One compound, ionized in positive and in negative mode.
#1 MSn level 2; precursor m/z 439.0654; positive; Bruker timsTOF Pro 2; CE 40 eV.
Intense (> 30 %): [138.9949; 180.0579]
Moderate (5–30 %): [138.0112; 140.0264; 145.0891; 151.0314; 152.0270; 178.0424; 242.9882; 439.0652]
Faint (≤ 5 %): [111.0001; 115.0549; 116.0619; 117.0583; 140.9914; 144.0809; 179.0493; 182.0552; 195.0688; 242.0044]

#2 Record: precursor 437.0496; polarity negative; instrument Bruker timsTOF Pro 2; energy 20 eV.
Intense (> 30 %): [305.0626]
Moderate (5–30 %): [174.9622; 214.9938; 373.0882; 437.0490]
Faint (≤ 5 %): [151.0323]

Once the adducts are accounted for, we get 438.0581 from 439.0654 as [M+H]+, 438.0569 from 437.0496 as [M-H]-.
Formula	C20H20Cl2N2O3S
Fragments	from the [M-H]- precursor, 214.9938 C9H8ClO2S-; 174.9622 C6H4ClO2S-
Name	1-(4-chlorobenzenesulfonyl)-N-[1-(4-chlorophenyl)pyrrolidin-3-yl]cyclopropane-1-carboxamide
Smiles	O=C(NC1CCN(c2ccc(Cl)cc2)C1)C1(S(=O)(=O)c2ccc(Cl)cc2)CC1
